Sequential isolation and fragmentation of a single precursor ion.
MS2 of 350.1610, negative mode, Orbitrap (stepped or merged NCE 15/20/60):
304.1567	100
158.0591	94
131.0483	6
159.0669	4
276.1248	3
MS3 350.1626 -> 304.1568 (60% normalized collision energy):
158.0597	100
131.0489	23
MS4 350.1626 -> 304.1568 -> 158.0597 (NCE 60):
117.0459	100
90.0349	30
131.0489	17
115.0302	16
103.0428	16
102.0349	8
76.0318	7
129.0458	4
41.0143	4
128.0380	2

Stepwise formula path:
C19H20N5O2- -(CH2O2)-> C18H18N5- -(C10H12N)-> C8H6N4-
adduct	[M+HCOO]-
formula	C18H19N5
smiles	c1cc(NCc2ccc(C3CCC3)nc2)cc(-c2ncn[nH]2)c1
